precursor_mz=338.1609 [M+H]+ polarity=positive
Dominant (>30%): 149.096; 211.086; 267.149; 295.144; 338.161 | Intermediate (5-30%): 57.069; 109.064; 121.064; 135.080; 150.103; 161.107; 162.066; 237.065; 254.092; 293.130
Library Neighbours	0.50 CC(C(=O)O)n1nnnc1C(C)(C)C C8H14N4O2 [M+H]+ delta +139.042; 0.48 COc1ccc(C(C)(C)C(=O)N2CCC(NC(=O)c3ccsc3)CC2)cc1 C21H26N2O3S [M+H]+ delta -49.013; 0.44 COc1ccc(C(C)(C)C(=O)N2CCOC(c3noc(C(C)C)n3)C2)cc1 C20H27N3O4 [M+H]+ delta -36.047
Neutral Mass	337.1539
Formula	C18H19N5O2
Fragments	149.096 C10H13O+, 135.080 C9H11O+, 57.069 C4H9+
Smiles	CC(C)(C)c1ccc(Oc2nnnn2-c2ccc(C(N)=O)cc2)cc1
Instrument	Orbitrap ID-X
Collision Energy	NCE 20
